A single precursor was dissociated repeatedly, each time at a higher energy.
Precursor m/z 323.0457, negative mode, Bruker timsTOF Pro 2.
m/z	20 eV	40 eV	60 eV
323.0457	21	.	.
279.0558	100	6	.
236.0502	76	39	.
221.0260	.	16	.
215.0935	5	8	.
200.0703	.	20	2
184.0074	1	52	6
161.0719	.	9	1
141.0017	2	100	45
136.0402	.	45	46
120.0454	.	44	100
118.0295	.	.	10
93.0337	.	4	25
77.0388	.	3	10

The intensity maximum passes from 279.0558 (C11H11N4O3S-) at low energy to 120.0454 (C7H6NO-) at high energy.
- Precursor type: [M-H]-
- Write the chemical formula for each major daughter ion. 279.0558 C11H11N4O3S-; 236.0502 C10H10N3O2S-; 184.0074 C7H6NO3S-; 141.0017 C6H5O2S-; 120.0454 C7H6NO-; 118.0295 C7H4NO-
- What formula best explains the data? C12H12N4O5S
- Candidate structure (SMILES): Cn1ncc(NS(=O)(=O)c2ccc(C(N)=O)cc2)c1C(=O)O
